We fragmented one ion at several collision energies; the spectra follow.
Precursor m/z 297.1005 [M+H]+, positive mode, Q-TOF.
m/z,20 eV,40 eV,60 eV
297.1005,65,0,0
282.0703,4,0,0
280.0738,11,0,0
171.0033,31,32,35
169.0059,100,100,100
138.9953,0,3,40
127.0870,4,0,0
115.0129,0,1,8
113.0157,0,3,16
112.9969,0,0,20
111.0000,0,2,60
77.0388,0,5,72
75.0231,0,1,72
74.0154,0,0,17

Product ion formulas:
280.0738 C14H15ClNO3+; 169.0059 C8H6ClO2+; 138.9953 C7H4ClO+; 113.0157 C6H6Cl+; 111.0000 C6H4Cl+; 77.0388 C6H5+; 75.0231 C6H3+; 74.0154 C6H2+
Elemental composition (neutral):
C14H17ClN2O3
Library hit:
1-[(7-chloro-1,3-dioxaindan-5-yl)methyl]piperidine-4-carboxamide
What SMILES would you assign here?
C1Oc2cc(CN3CCC(C(N)=O)CC3)cc(Cl)c2O1
